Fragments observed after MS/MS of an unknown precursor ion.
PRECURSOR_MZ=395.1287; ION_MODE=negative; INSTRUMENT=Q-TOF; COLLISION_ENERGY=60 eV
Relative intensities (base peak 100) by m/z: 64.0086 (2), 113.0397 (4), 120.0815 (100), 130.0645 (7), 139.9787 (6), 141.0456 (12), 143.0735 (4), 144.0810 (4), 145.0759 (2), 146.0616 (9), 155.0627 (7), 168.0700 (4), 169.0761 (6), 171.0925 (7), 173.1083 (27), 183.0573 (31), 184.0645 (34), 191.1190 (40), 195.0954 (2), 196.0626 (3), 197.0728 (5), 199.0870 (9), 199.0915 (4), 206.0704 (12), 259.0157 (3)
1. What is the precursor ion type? [M-H]-
2. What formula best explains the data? C21H21ClN4O2
3. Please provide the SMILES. Cc1cccc(C)c1NC(=O)CN(C)c1cnn(-c2ccccc2)c(=O)c1Cl
4. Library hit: 2-[(5-chloro-6-oxo-1-phenyl-1,6-dihydropyridazin-4-yl)(methyl)amino]-N-(2,6-dimethylphenyl)acetamide
